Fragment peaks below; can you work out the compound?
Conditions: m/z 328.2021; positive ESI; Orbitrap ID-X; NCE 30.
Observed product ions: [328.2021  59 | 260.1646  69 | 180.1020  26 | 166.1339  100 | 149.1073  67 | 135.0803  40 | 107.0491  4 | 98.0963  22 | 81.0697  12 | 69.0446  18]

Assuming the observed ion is [M+H]+, M is 328.2021 - 1.0073 = 327.1948 Da.
The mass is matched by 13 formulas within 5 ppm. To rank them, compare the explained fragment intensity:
C19H25N3O2 +0.4 ppm, 100%
C16H26FN3O3 -3.0 ppm, 81%
C12H25N9S -1.6 ppm, 61%
C14H26ClN7 +3.1 ppm, 61%
best_formula=C19H25N3O2 ppm_error=+0.4 rdbe=9
Given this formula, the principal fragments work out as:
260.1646 C16H22NO2+, loss of C3H4N2
180.1020 C10H14NO2+, loss of C9H12N2
166.1339 C9H16N3+, loss of C10H10O2
149.1073 C9H13N2+, loss of C10H13NO2
135.0803 C9H11O+, loss of C10H15N3O
107.0491 C7H7O+, loss of C12H19N3O; hydroxybenzyl
98.0963 C6H12N+, loss of C13H14N2O2
81.0697 C6H9+, loss of C13H17N3O2
69.0446 C3H5N2+, loss of C16H21NO2
Rough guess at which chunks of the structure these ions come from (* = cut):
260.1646 *C1CCC(NC(=O)Cc2ccc(OCC)cc2)CC1
180.1020 *NC(=O)Cc1ccc(OCC)cc1
166.1339 *NC1CCC(n2cccn2)CC1
149.1073 *C1CCC(n2cccn2)CC1
Best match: 2-(4-ethoxyphenyl)-N-[4-(1H-pyrazol-1-yl)cyclohexyl]acetamide (C19H25N3O2), SMILES CCOc1ccc(CC(=O)NC2CCC(n3cccn3)CC2)cc1
